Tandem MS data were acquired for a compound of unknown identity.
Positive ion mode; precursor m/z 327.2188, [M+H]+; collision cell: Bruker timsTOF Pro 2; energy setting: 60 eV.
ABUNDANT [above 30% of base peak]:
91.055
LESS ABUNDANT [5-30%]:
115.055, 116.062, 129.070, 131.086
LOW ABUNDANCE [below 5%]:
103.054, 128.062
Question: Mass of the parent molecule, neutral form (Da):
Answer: 326.2107
Question: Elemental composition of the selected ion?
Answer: C19H27N4O+
Question: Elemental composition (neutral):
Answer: C19H26N4O
Question: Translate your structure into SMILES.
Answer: CC(=Cc1ccccc1)CN1CCN(C(C)c2nc(C)no2)CC1
